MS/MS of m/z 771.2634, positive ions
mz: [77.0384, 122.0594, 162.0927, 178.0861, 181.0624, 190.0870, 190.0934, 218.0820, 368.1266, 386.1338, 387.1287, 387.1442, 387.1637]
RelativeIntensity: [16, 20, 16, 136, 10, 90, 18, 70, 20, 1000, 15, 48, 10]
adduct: [2M+H]+
formula: C19H19N3O6
smiles: COc1ccc([N+](=O)[O-])cc1NC(=O)COc1cccc(N2CCCC2=O)c1
instrument: Bruker timsTOF Pro 2
collision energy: 20/40/60 eV combined
ccs: 249.7
